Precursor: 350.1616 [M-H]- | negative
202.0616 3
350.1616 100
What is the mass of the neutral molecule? 351.1695. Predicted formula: C19H21N5O2. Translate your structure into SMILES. Cc1ccc(-c2[nH]nc(NC(=O)c3ccc(NCC4CC4)nc3)c2C)o1. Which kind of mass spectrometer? Orbitrap ID-X. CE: NCE 20%.
